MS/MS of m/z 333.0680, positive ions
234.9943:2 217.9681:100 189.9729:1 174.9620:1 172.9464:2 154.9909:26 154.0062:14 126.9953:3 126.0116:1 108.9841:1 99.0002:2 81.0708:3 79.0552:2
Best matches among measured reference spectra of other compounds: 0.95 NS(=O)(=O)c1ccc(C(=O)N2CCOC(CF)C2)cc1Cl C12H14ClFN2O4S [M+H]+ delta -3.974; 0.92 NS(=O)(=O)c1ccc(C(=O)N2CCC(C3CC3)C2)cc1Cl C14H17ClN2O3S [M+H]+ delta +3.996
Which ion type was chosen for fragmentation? [M+H]+
MONOISOTOPIC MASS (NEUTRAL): 332.0598
Neutral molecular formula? C13H17ClN2O4S
Write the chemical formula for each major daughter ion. 217.9681 C7H5ClNO3S+, 154.0062 C7H5ClNO+, 81.0708 C6H9+
Top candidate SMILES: NS(=O)(=O)c1ccc(C(=O)NCC2CCCOC2)cc1Cl
Instrument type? Bruker timsTOF Pro 2
CE: 40 eV
Collision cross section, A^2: 178.2
